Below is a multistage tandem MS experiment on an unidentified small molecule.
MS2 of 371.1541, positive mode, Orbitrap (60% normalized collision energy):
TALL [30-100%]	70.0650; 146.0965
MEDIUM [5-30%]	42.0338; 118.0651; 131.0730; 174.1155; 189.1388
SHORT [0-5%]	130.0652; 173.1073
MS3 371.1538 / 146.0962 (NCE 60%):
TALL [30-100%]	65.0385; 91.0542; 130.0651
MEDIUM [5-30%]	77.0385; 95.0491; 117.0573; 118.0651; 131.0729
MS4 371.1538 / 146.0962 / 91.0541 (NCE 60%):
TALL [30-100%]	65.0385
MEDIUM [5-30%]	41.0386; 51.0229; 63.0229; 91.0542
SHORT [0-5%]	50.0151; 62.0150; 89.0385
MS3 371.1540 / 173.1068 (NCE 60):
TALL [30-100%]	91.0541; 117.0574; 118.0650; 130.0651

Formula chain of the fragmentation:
C19H23N4O2S+, minus C9H11N3O2S gives C10H12N+, minus C3H5N gives C7H7+
C19H23N4O2S+, minus C8H10N2O2S gives C11H13N2+
- What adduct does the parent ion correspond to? [M+H]+
- Formula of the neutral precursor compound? C19H22N4O2S
- Output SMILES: Cc1ccccc1N1CCN(CC2=NS(=O)(=O)c3ccccc3N2)CC1
